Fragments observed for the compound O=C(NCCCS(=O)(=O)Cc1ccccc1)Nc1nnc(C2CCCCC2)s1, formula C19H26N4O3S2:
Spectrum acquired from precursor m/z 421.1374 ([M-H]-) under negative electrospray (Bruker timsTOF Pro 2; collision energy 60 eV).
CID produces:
ProductMz | int | ion
63.963 | 32 | O2S-
72.987 | 100 | 
93.046 | 3 | 
120.014 | 4 | C3H6NO2S-
123.033 | 5 | 
150.100 | 2 | 
182.077 | 80 | C8H12N3S-
183.109 | 3 | 
206.116 | 2 | 
Ion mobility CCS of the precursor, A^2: 203.4
